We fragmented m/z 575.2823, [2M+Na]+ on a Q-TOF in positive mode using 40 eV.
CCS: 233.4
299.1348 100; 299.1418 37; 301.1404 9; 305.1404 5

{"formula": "C15H20N2O3", "precursor_ion": "C30H40N4NaO6+"}
